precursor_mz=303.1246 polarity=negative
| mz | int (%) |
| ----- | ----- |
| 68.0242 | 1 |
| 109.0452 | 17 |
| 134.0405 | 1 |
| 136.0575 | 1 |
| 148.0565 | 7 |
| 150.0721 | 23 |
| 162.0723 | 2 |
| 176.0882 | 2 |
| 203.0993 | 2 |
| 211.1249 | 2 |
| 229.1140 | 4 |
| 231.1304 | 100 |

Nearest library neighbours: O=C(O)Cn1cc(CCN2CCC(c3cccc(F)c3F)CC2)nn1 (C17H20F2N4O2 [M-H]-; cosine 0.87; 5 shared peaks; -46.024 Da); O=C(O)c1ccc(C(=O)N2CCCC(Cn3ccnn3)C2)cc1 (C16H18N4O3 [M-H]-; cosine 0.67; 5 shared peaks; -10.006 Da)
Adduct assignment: [M-H]-
Possible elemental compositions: C18H24S2 (-0.2 ppm), C15H22F2O2S (+3.4 ppm), C15H17FN4O2 (-5.5 ppm), C7H19ClF2N8O (-6.5 ppm), C8H17FN10S (-7.8 ppm); 35 CHNOPSFCl formulas within 10 ppm
Top-ranked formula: C15H17FN4O2
Calculated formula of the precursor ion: C15H16FN4O2-
Top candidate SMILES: N1(C(C(=O)O)c2ccc(F)cc2)CCCC(n2ccnn2)C1
Instrument: Bruker timsTOF Pro 2
Energy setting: 20/40/60 eV combined
Collision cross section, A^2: 193.6
